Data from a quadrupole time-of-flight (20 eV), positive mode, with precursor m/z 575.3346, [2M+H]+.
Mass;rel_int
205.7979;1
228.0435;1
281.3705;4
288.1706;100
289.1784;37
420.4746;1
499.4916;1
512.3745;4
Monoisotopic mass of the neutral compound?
287.1634
Q: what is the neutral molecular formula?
C16H21N3O2
Which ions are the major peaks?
288.1706 C16H22N3O2+
Which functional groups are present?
amide; alcohol; pyridine; imidazole
Structural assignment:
c1cn2cc(C)nc2cc1C(=O)NC1CCC(CO)CC1
